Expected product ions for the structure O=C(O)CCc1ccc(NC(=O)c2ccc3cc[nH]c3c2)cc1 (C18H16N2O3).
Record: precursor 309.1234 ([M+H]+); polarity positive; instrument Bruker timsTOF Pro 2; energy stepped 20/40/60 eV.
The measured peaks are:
m/z           Intensity [%] assignment
309.124       43            C18H17N2O3+
291.113       5             C18H15N2O2+
249.102       21            C16H13N2O+
192.066       2             C10H10NO3+
144.045       100           C9H6NO+
122.061       3             C7H8NO+
118.066       44            C8H8N+
116.050       75            C8H6N+
91.055        10            C7H7+
89.039        11            C7H5+
